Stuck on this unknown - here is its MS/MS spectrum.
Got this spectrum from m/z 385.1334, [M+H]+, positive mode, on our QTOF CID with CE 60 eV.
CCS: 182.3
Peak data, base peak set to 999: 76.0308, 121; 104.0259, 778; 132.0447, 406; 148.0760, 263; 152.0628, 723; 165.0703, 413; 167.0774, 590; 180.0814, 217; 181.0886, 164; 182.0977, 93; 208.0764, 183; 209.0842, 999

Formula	C19H20N4O3S
Smiles	CN(C)S(=O)(=O)c1ccc(C(=O)Nc2cccc(Cn3ccnc3)c2)cc1
